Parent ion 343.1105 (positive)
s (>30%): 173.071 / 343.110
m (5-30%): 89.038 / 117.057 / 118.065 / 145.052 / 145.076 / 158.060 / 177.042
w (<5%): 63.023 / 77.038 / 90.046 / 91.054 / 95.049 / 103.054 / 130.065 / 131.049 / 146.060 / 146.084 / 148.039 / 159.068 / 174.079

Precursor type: [M+H]+. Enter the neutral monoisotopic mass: 342.1038. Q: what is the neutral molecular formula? C18H18N2O3S. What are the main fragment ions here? 174.079 C10H10N2O+, 173.071 C10H9N2O+, 158.060 C10H8NO+, 145.076 C9H9N2+, 145.052 C9H7NO+, 118.065 C8H8N+, 117.057 C8H7N+, 89.038 C7H5+. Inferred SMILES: Cc1ccc(C)c(S(=O)(=O)NCc2ccc(-c3ccco3)nc2)c1. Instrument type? Orbitrap ID-X, MSn scans merged into one pseudo-MS2. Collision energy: NCE 20/40/45/60 merged.
